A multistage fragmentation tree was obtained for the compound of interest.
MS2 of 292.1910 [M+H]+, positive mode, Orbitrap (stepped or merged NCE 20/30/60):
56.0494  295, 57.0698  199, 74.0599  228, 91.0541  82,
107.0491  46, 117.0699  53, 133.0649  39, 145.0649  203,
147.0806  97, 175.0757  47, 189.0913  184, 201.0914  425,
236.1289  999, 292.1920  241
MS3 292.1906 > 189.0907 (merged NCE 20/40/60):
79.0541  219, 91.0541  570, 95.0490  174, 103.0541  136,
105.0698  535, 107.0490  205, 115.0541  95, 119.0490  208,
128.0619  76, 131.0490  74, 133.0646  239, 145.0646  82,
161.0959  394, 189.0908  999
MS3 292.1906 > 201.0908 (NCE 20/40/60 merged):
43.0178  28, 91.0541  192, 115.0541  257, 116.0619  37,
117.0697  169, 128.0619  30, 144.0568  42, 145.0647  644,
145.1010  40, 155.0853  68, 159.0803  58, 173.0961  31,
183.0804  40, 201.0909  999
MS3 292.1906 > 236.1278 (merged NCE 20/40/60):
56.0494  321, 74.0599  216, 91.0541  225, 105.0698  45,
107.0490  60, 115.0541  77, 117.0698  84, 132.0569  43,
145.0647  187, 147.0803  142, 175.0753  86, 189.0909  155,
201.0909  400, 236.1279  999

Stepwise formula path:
C17H26NO3+ -(C5H13NO)-> C12H13O2+
C17H26NO3+ -(C4H13NO)-> C13H13O2+
C17H26NO3+ -(C4H8)-> C13H18NO3+
{"formula": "C17H25NO3", "class": "Benzenoids / Tetralins", "name": "Levobunolol", "smiles": "CC(C)(C)NCC(O)COc1cccc2c1CCCC2=O"}
